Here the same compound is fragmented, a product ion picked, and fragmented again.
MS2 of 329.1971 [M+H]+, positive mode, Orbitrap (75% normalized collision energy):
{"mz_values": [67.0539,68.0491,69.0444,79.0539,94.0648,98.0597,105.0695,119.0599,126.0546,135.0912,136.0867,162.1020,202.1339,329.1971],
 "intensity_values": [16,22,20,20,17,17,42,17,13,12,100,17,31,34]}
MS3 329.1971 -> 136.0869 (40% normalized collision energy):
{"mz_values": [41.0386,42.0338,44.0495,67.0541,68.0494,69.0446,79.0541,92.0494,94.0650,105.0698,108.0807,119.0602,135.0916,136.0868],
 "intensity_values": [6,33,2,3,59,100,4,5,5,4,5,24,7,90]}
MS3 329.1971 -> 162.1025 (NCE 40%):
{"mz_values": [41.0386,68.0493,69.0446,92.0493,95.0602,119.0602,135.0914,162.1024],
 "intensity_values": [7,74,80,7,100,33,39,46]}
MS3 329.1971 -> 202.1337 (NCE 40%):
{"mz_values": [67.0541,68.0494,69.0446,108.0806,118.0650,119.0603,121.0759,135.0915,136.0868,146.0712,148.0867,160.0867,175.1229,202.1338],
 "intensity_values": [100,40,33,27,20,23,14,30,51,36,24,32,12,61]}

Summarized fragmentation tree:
C18H25N4O2+ -(C11H15NO2)-> C7H10N3+
C18H25N4O2+ -(C9H13NO2)-> C9H12N3+
C18H25N4O2+ -(C6H9NO2)-> C12H16N3+
{"formula": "C18H24N4O2", "smiles": "CN1CC2(CC3CCC(C2)N3c2ccnc(C3CC3)n2)OCC1=O"}
